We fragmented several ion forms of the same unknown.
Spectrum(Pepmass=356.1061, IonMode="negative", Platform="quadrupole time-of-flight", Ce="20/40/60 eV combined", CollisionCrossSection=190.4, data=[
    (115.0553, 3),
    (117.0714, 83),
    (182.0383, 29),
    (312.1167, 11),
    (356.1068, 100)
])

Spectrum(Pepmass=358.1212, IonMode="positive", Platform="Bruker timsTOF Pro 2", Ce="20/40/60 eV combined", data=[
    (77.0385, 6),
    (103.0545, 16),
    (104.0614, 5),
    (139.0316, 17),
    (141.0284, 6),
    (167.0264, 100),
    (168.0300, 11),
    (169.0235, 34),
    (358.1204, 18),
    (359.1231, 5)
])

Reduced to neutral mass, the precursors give 357.1134 from 356.1061 as [M-H]-, 357.1139 from 358.1212 as [M+H]+.
So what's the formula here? C20H20ClNO3
Which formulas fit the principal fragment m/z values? from the [M+H]+ precursor, 167.0264 C9H8ClO+, 139.0316 C8H8Cl+, 103.0545 C8H7+, 77.0385 C6H5+
Elucidated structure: Cc1cc(Cl)c(C(=O)N2CC(C(=O)O)C(c3ccccc3)C2)cc1C
